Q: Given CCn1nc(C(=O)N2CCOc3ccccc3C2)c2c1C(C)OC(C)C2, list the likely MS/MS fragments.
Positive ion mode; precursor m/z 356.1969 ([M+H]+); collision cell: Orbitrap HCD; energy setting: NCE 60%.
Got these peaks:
# mass,abundance,annotation
135.055,777,C7H7N2O+
153.066,285,
162.103,590,C9H12N3+
163.087,999,C9H11N2O+
181.097,861,C9H13N2O2+
206.129,935,C11H16N3O+
207.113,325,C11H15N2O2+
225.124,537,
